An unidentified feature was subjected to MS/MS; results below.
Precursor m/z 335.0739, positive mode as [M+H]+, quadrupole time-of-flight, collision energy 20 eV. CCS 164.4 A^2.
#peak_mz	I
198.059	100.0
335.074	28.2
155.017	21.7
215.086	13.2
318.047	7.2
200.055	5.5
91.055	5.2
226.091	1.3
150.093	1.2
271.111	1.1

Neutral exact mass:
334.0657
Which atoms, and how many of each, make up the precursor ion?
C12H19N2O5S2+
For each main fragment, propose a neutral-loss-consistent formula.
318.047 C12H16NO5S2+, 198.059 C9H12NO2S+, 155.017 C7H7O2S+
The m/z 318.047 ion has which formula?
C12H16NO5S2+
What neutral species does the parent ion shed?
H3N (ammonia) to 318.047
Which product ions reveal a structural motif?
91.055 = benzyl/tropylium
Neutral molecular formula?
C12H18N2O5S2
Rings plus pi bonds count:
5
Functional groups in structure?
amide; sulfonamide; benzene ring
Give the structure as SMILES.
CC(C(N)=O)S(=O)(=O)Cc1cccc(S(=O)(=O)N(C)C)c1
